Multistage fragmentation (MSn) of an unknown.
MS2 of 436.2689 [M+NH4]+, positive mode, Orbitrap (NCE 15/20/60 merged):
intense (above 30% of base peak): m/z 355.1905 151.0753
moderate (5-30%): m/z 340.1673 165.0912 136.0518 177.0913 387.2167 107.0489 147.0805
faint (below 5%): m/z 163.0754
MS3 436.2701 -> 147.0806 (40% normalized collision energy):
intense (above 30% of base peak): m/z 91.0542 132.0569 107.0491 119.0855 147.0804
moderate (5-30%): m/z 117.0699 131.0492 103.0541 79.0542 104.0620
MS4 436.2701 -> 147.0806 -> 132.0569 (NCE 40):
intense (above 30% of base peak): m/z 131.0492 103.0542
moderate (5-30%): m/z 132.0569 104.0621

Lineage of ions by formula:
C24H38NO6+ -(C14H27NO5)-> C10H11O+ -(CH3)-> C9H8O+
{"formula": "C24H34O6", "class": "Lignans, neolignans and related compounds / Dibenzylbutane lignans", "np_class": "Shikimates and Phenylpropanoids > Lignans > Dibenzylbutane lignans", "smiles": "COCC(Cc1ccc(OC)c(OC)c1)C(COC)Cc1ccc(OC)c(OC)c1", "name": "Phyllanthin"}
